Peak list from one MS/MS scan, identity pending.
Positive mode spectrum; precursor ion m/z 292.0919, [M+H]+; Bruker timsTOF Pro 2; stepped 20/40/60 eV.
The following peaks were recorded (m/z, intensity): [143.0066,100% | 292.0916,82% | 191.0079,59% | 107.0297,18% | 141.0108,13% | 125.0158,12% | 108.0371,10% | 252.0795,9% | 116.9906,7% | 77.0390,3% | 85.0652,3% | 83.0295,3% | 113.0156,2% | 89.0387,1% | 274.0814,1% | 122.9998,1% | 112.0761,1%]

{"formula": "C13H16ClF2NO2", "groups": "secondary amine, benzene ring, aryl chloride", "smiles": "FC(F)Oc1ccc(Cl)cc1CNCC1CCCO1"}
